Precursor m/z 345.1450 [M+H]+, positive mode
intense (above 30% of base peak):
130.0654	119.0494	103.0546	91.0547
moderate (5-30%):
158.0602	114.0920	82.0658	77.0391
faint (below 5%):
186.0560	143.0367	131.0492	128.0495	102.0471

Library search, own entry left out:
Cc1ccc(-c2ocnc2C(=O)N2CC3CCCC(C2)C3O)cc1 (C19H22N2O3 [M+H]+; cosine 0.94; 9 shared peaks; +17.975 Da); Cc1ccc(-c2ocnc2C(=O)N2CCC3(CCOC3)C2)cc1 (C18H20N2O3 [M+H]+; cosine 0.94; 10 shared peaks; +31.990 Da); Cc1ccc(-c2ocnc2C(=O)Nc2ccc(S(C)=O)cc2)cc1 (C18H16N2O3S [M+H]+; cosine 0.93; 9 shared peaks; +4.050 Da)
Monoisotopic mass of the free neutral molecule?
344.1372
Which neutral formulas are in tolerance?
C18H26ClFOS (+0.1 ppm), C18H20N2O5 (+1.5 ppm), C18H21ClN4O (-7.7 ppm), C13H18F2N6O3 (-9.1 ppm), C10H21FN4O8 (+9.8 ppm); 73 CHNOPSFCl formulas within 10 ppm
Best-fit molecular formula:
C18H20N2O5
Substructure-indicative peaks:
77.0391 = phenyl
How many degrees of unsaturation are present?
10
What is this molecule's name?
2-(methoxymethyl)-1-[5-(4-methylphenyl)-1,3-oxazole-4-carbonyl]pyrrolidine-2-carboxylic acid
Can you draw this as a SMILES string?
COCC1(C(=O)O)CCCN1C(=O)c1ncoc1-c1ccc(C)cc1
Which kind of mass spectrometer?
Bruker timsTOF Pro 2
Which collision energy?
60 eV
Collision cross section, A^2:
177.6
